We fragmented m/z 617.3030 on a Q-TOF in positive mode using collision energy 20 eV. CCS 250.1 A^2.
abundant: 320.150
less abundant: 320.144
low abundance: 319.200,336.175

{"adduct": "[2M+Na]+", "neutral_mass": "297.1576", "formula": "C15H23NO5"}
